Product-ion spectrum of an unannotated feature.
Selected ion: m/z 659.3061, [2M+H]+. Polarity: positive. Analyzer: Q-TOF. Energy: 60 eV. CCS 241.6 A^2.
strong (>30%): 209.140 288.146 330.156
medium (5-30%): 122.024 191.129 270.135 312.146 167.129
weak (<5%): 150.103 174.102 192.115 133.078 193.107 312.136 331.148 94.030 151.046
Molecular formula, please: C16H19N5O3. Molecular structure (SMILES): CC(=O)Nc1c[nH]nc1C1CCCN(C(=O)c2cccnc2O)C1. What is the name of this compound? N-{3-[1-(2-hydroxypyridine-3-carbonyl)piperidin-3-yl]-1H-pyrazol-4-yl}acetamide.
